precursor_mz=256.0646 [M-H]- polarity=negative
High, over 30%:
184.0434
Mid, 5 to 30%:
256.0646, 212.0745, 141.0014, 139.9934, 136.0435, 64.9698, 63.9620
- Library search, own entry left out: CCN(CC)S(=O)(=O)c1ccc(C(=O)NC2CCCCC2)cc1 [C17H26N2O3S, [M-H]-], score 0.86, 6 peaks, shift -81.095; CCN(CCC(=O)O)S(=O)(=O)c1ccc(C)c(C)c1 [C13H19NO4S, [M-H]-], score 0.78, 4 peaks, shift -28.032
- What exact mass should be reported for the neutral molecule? 257.0722
- Neutral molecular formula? C11H15NO4S
- Major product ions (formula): 212.0745 C10H14NO2S-; 184.0434 C8H10NO2S-; 141.0014 C6H5O2S-; 139.9934 C6H4O2S-; 136.0435 C4H10NO2S-; 64.9698 HO2S-; 63.9620 O2S-
- Translate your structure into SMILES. C(C)N(CC)S(=O)(=O)c1ccc(C(=O)O)cc1
- Identity: Etebenecid
- Instrument: Orbitrap ID-X
- CE: NCE 20/30/60 merged
